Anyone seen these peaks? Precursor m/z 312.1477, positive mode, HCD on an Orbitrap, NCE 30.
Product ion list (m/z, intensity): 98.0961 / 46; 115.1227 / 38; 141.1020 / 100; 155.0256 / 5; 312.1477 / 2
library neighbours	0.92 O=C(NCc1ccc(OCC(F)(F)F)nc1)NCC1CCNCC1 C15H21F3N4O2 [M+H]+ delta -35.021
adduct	[M+H]+
neutral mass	311.1401
candidate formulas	C12H25NO6S (+0.5 ppm), C15H22ClN3O2 (+1.2 ppm), C11H23FN3O4P (-1.9 ppm); 15 CHNOPSFCl formulas within 5 ppm
formula	C15H22ClN3O2
fragments	141.1020 C7H13N2O+, 115.1227 C6H15N2+, 98.0961 C6H12N+
name	1-[(4-chloro-2-methoxyphenyl)methyl]-3-[(1-methylpyrrolidin-2-yl)methyl]urea
smiles	COc1cc(Cl)ccc1CNC(=O)NCC1CCCN1C
